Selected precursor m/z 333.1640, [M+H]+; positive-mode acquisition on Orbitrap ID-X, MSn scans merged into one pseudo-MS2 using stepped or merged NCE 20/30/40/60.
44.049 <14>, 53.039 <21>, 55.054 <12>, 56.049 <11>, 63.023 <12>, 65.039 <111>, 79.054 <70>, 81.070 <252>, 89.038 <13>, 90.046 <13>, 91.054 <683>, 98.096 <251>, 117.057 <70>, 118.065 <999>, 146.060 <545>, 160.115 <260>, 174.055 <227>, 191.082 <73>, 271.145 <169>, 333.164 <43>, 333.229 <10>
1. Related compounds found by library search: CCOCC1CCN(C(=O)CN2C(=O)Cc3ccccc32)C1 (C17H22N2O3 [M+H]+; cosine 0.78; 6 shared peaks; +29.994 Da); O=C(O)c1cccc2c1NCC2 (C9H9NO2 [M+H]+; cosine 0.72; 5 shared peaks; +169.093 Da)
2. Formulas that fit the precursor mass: C26H20 (+0.7 ppm), C12H23F3N2O5 (+2.5 ppm), C18H24N2O2S (+2.6 ppm), C23H21FO (-2.8 ppm), C14H24N2O7 (-4.9 ppm); 27 CHNOPSFCl formulas within 5 ppm
3. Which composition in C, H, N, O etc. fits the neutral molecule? C18H24N2O2S
4. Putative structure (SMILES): CCSC1CCCCN(C(=O)CN2C(=O)Cc3ccccc32)C1
